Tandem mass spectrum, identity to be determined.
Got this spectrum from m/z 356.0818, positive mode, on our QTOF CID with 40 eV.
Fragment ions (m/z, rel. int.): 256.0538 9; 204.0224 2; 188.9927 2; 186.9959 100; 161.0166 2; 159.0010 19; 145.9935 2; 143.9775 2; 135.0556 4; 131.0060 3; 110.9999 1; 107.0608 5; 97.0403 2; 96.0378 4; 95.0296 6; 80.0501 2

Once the [M+H]+ adduct is accounted for, M = 356.0818 - 1.0073 = 355.0745 Da.
Tolerance 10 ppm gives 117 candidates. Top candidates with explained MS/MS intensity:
C13H14FN5O4S -1.5 ppm, 100%
C15H15ClFN3O4 +2.8 ppm, 100%
C14H15FN3O5P +3.3 ppm, 100%
Both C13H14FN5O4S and C15H15ClFN3O4 rationalize the MS/MS pattern to the same extent, and the correct formula is C15H15ClFN3O4 (+2.8 ppm, RDBE 9).
Taking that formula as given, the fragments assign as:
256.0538 C12H12ClFNO2+, loss of C3H4N2O2
186.9959 C8H5ClFO2+, loss of C7H11N3O2
159.0010 C7H5ClFO+, loss of C8H11N3O3
135.0556 C7H7N2O+, loss of C8H9ClFNO3
131.0060 C6H5ClF+, loss of C9H11N3O4
107.0608 C6H7N2+, loss of C9H9ClFNO4
95.0296 C6H4F+, loss of C9H12ClN3O4
Conclusion: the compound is COc1cc(Cl)c(F)c(C(=O)NC2COCC2Oc2cn[nH]c2)c1, formula C15H15ClFN3O4.
Stereoisomers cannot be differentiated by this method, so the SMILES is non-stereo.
